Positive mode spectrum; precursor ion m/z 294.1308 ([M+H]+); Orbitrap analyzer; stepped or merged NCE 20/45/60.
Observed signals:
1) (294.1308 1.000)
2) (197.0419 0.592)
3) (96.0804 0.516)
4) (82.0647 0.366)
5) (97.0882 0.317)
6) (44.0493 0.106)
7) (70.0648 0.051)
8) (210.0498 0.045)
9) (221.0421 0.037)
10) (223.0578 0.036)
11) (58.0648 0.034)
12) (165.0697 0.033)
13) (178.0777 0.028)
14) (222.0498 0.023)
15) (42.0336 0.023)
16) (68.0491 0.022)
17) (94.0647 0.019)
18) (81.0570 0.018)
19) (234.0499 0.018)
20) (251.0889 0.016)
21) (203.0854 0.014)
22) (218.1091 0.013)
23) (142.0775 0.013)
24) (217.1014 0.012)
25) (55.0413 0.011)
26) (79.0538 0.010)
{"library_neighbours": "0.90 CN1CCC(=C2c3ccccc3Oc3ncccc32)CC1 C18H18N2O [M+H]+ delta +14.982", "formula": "C19H19NS", "fragments": "197.0419 C13H9S+, 97.0882 C6H11N+, 96.0804 C6H10N+, 82.0647 C5H8N+, 44.0493 C2H6N+", "rdbe": "11", "class": "1-benzothiopyrans", "groups": "tertiary amine; benzene ring", "smiles": "c12ccccc1Sc1ccccc1C2=C1CCN(C)CC1", "name": "pimethixene"}
